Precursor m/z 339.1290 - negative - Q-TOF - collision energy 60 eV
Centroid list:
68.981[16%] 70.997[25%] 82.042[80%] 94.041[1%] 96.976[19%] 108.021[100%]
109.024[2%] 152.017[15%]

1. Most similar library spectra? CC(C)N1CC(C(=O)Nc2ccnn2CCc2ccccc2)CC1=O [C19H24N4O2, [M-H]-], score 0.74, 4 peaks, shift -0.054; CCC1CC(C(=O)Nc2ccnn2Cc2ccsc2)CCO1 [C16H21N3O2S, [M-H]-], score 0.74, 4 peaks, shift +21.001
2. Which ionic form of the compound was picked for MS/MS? [M-H]-
3. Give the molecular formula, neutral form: C18H20N4OS
4. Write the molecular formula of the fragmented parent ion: C18H19N4OS-
5. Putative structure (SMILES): CCc1nc(CC(=O)Nc2ccnn2CCc2ccccc2)cs1
